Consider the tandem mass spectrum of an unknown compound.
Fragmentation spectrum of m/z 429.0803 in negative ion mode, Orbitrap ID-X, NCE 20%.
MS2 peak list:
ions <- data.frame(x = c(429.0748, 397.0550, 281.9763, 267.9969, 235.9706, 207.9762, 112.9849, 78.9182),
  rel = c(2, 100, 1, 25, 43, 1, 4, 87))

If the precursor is [M-H]-, then M = 429.0803 + 1.0073 = 430.0876 Da.
Allowing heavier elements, C21H23BrN2O3 fits at -3.8 ppm (RDBE 11).
Sub-formulas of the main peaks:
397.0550 C20H18BrN2O2-, loss of methanol (CH4O)
267.9969 C11H11BrNO2-, loss of C10H11NO
235.9706 C10H7BrNO-, loss of C11H15NO2
78.9182 Br-, loss of C21H22N2O3; bromide
The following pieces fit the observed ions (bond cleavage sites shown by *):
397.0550 *C(=O)N1CCc2ccc(Br)cc2C1C(=O)Nc1c(C)cc(C)cc1C
267.9969 *C1c2cc(Br)ccc2CCN1C(=O)OC
This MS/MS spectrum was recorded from COC(=O)N1CCc2ccc(Br)cc2C1C(=O)Nc1c(C)cc(C)cc1C, which has the formula C21H23BrN2O3.
